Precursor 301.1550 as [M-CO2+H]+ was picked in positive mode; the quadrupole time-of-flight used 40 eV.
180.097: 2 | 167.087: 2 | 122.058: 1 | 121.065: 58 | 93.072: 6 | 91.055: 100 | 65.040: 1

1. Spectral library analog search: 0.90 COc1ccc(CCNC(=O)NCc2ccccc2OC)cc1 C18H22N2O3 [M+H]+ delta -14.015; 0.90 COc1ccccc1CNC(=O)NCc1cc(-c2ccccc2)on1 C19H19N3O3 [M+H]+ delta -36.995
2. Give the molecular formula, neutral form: C18H20N2O5
3. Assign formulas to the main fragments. 121.065 C8H9O+; 93.072 C7H9+; 91.055 C7H7+
4. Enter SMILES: COc1ccccc1CNC(=O)NCCOc1ccc2c(c1)OCO2
